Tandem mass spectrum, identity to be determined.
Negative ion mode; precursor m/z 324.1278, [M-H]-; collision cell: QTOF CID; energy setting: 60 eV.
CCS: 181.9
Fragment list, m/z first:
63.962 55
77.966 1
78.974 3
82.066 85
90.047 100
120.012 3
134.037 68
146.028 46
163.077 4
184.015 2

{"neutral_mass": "325.1348", "precursor_ion": "C16H22NO4S-", "fragments": "134.037 C8H6O2-, 90.047 C7H6-, 82.066 C5H8N-", "formula": "C16H23NO4S", "rdbe": "6", "groups": "ester; sulfonamide; benzene ring", "smiles": "CCOC(=O)c1ccc(CS(=O)(=O)NC(C)(C)C2CC2)cc1"}
